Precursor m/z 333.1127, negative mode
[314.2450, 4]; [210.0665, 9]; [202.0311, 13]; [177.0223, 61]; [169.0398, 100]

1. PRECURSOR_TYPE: [M-H]-
2. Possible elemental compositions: C16H19ClN4O2 (+1.0 ppm), C8H17F3N6O5 (-3.8 ppm), C9H21F3N6S2 (-6.4 ppm), C12H23N4O3PS (-8.6 ppm), C15H24FO3PS (+9.6 ppm); 76 CHNOPSFCl formulas within 10 ppm
3. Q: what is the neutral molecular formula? C16H19ClN4O2
4. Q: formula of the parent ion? C16H18ClN4O2-
5. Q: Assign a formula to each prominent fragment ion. 210.0665 C12H8N3O-; 177.0223 C9H6ClN2-; 169.0398 C10H5N2O-
6. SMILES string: CCN(C)C(=O)C(C)NC(=O)c1c[nH]nc1-c1ccccc1Cl
7. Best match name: 2-{[3-(2-chlorophenyl)-1H-pyrazol-4-yl]formamido}-N-ethyl-N-methylpropanamide
8. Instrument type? Bruker timsTOF Pro 2
9. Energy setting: 60 eV
10. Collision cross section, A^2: 178.1
